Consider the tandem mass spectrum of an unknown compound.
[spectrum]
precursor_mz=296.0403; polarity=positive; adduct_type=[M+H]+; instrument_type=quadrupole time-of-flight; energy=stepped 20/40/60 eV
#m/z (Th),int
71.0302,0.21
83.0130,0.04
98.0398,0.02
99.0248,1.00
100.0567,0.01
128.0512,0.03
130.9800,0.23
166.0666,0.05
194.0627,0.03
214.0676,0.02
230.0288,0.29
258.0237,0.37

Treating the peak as [M+H]+ leaves a neutral of 296.0403 - 1.0073 = 295.0330 Da.
Accurate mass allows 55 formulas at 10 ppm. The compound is C10H11F2NO5S (+1.4 ppm, 5 rings plus double bonds).
Candidate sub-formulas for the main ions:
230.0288 C6H10F2NO4S+, loss of C4H2O
130.9800 C4H3O3S+, loss of C6H9F2NO2
83.0130 C4H3O2+, loss of C6H9F2NO3S
71.0302 C4H4F+, loss of C6H8FNO5S
Bond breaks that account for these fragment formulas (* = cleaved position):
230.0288 *S(=O)(=O)N1CCC(F)(F)C(C(=O)O)C1
130.9800 *S(=O)(=O)c1ccoc1
The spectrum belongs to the C10H11F2NO5S compound O=C(O)C1CN(S(=O)(=O)c2ccoc2)CCC1(F)F.
